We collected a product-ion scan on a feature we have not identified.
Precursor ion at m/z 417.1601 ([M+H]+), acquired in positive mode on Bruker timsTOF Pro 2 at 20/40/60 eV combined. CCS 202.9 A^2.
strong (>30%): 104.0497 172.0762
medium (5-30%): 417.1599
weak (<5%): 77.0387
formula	C20H24N4O4S
name	4-({3,5-dimethyl-1-[(5-methyl-2-phenyl-1,3-oxazol-4-yl)methyl]-1H-pyrazol-4-yl}sulfonyl)morpholine
smiles	Cc1nn(Cc2nc(-c3ccccc3)oc2C)c(C)c1S(=O)(=O)N1CCOCC1
